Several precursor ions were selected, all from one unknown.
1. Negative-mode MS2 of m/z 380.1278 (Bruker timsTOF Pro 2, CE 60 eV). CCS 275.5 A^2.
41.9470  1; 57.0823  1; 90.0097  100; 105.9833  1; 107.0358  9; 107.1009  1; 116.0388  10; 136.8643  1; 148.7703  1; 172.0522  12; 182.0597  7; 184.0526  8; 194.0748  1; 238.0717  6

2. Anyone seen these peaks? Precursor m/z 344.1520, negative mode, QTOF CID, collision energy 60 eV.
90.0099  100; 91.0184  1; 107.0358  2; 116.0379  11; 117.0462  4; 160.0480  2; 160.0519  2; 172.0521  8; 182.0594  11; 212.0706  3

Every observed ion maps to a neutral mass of 345.1584 from 380.1278 as [M+Cl]-; 345.1593 from 344.1520 as [M-H]-.
formula: C20H19N5O
fragments: from the [M+Cl]- precursor, 238.0717 C12H8N5O-, 107.0358 C4H3N4-, 90.0097 C4N3-
smiles: n1cc(C#N)c(N)n1-c1ccc(C(=O)NCCc2cccc(C)c2)cc1
